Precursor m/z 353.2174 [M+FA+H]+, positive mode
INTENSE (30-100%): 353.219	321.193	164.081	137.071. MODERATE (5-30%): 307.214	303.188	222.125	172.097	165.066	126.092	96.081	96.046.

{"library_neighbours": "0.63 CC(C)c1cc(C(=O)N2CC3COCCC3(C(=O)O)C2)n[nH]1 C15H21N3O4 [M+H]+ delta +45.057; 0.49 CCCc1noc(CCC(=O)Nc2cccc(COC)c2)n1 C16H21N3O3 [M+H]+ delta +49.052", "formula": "C16H26N4O2", "fragments": "164.081 C8H10N3O+; 137.071 C7H9N2O+; 126.092 C7H12NO+", "smiles": "Cc1nc(C)c(CC(=O)NC(C)CN2CCCCC2)c(=O)[nH]1", "name": "2-(2,4-dimethyl-6-oxo-1,6-dihydropyrimidin-5-yl)-N-[1-(piperidin-1-yl)propan-2-yl]acetamide", "instrument": "Bruker timsTOF Pro 2", "collision_energy": "20/40/60 eV combined", "ccs": "182.7"}
